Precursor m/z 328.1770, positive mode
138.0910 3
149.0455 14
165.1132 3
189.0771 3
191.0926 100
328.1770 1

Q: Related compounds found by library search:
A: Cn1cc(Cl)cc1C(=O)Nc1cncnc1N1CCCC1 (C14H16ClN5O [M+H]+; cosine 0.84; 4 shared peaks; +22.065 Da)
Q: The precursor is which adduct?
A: [M+H]+
Q: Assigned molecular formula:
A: C17H21N5O2
Q: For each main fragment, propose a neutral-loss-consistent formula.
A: 191.0926 C9H11N4O+, 189.0771 C9H9N4O+, 149.0455 C6H5N4O+, 138.0910 C8H12NO+
Q: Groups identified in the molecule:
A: methoxy; urea; benzene ring; pyrrolidine; pyrimidine
Q: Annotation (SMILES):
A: COc1ccc(C)cc1NC(=O)Nc1cnc(N2CCCC2)nc1
Q: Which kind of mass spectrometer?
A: Orbitrap ID-X
Q: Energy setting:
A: NCE 45%
